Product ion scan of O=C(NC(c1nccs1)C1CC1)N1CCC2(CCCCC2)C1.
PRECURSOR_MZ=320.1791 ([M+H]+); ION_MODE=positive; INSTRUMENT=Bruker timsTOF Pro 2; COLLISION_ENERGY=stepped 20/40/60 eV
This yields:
81.071; 0.05
98.007; 0.05
105.059; 0.02
123.015; 0.25
136.022; 0.24
138.038; 1.00
140.144; 0.28
166.123; 0.08
181.044; 0.19
183.150; 0.03
320.180; 0.26
CCS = 179.7
